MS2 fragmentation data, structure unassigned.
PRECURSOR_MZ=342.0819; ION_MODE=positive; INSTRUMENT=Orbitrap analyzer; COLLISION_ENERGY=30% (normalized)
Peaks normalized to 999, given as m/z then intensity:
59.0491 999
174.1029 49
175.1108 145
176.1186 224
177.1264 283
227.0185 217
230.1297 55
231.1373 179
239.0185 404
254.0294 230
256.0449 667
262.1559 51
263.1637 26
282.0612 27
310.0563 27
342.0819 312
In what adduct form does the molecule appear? [M+H]+
What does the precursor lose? C4H8O2 (C4H8O2) to 254.0294
Top-ranked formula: C14H20BrN3O2
Structure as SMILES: COC(C)C(=O)N1CCc2c(Br)cnc(N(C)C)c2C1
